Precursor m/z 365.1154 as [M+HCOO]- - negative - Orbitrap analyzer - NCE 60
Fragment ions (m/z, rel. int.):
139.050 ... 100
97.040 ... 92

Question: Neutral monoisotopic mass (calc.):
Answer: 320.1172
Question: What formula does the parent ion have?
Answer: C17H18FN2O6-
Question: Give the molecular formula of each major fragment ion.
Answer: 97.040 C4H5N2O-
Question: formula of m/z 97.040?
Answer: C4H5N2O-
Question: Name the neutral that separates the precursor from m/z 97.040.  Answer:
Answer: C13H13FO5
Question: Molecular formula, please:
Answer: C16H17FN2O4
Question: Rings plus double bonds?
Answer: 9
Question: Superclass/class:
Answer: Benzene and substituted derivatives / Halobenzenes
Question: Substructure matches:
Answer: ester; alcohol; methoxy; benzene ring; pyrazole; aryl fluoride
Question: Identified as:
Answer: methyl 4-(3-fluorophenyl)-3,6-dihydroxy-6-methyl-4,5,6,7-tetrahydro-1H-indazole-5-carboxylate
Question: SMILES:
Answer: COC(=O)C1C(c2cccc(F)c2)c2c([nH][nH]c2=O)CC1(C)O
